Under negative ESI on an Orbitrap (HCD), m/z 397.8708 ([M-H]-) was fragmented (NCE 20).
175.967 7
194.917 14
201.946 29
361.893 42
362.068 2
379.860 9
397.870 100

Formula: C13H6Cl5NO3
Rdbe: 9
Class: Benzenoids > Benzene and substituted derivatives > Anilides
Smiles: O=C(Nc1cc(Cl)cc(Cl)c1O)c1c(O)c(Cl)cc(Cl)c1Cl
Name: Oxyclozanide
